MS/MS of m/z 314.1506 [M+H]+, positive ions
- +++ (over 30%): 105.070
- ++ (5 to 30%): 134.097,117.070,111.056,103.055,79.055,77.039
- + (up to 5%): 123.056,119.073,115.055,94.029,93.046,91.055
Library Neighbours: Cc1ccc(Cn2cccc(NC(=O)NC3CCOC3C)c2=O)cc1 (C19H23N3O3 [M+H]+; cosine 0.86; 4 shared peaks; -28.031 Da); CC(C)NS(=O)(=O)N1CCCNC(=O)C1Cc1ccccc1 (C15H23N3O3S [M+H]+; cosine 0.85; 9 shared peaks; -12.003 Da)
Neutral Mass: 313.1426
Formula: C17H19N3O3
Smiles: CC(=O)N(CCc1ccccc1)CC(=O)Nc1ncccc1O
Instrument: Bruker timsTOF Pro 2
Collision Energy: 60 eV
Ccs: 167.0
